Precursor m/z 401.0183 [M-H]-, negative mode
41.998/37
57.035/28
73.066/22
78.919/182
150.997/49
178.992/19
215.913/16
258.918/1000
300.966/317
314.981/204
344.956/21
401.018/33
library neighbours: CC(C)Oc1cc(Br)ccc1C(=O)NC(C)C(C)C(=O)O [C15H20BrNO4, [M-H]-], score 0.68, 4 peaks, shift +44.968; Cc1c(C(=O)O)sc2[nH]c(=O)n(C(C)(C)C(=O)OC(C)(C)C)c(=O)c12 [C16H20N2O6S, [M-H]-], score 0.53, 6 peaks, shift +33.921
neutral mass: 402.0249
formula: C15H19BrN2O4S
fragments: 300.966 C10H10BrN2O2S-, 258.918 C7H4BrN2O2S-, 150.997 C6H3N2OS-, 78.919 Br-, 41.998 CNO-
neutral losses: C5H8O2 (a Boc group, as isobutene + CO2) to 300.966
diagnostic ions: 78.919 = bromide, 41.998 = cyanate
smiles: Cc1c(Br)sc2[nH]c(=O)n(C(C)(C)C(=O)OC(C)(C)C)c(=O)c12
instrument: Orbitrap ID-X
collision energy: NCE 45%
